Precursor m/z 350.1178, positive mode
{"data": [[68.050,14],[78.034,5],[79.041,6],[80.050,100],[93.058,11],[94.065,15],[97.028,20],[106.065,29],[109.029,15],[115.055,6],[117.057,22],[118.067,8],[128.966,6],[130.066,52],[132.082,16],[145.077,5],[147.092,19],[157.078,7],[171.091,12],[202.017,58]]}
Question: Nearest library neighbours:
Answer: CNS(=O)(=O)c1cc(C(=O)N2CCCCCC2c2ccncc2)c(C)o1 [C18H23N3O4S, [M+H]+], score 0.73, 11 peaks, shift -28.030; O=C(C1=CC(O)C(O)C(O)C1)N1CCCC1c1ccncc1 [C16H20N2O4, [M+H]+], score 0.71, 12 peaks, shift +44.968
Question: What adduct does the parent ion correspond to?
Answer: [M+H]+
Question: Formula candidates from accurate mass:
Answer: C13H20FN3O5S (-0.7 ppm), C16H19N3O4S (+2.6 ppm), C13H21Cl2N5O2 (+9.4 ppm); 88 CHNOPSFCl formulas within 10 ppm
Question: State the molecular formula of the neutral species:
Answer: C16H19N3O4S
Question: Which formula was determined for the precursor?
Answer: C16H20N3O4S+
Question: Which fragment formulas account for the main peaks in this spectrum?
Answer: 202.017 C7H8NO4S+, 147.092 C9H11N2+, 132.082 C9H10N+, 130.066 C9H8N+, 117.057 C8H7N+, 109.029 C6H5O2+, 106.065 C7H8N+, 80.050 C5H6N+
Question: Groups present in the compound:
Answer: amide, sulfonamide, pyridine, pyrrolidine, furan
Question: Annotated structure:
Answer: CNS(=O)(=O)c1cc(C(=O)N2CCCC2c2ccncc2)c(C)o1
Question: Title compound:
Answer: N,5-dimethyl-4-[2-(pyridin-4-yl)pyrrolidine-1-carbonyl]furan-2-sulfonamide
Question: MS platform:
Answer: Bruker timsTOF Pro 2
Question: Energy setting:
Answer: 60 eV
Question: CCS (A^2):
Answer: 178.5
